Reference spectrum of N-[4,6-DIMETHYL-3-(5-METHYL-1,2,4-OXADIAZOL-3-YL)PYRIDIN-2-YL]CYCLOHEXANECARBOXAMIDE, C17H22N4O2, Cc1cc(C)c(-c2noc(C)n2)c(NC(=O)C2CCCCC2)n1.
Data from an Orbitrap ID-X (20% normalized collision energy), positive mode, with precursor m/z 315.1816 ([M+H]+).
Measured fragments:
strong (>30%): 205.108 [C10H13N4O+] 315.181 [C17H23N4O2+]
medium (5-30%): 83.085 [C6H11+]
weak (<5%): 111.080 [C7H11O+] 163.098 [C8H11N4+]
